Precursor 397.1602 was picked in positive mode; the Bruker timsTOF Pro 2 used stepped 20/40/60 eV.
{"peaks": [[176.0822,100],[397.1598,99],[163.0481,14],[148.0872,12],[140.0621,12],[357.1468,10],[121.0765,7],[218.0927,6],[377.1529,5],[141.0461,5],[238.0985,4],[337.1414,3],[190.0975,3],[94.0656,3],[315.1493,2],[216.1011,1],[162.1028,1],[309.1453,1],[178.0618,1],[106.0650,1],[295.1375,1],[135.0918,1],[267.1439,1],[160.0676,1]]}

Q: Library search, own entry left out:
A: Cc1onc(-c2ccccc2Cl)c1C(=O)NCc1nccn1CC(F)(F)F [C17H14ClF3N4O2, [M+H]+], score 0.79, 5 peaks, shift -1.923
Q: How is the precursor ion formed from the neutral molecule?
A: [M+H]+
Q: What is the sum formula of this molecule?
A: C17H19F3N6O2
Q: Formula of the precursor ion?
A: C17H20F3N6O2+
Q: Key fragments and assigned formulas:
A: 357.1468 C17H18FN6O2+, 176.0822 C9H10N3O+, 163.0481 C6H6F3N2+, 148.0872 C8H10N3+, 140.0621 C6H7FN3+
Q: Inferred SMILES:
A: Cc1nc2cc(O)nn2c(C)c1CCC(=O)NCc1c(C(F)(F)F)cnn1C
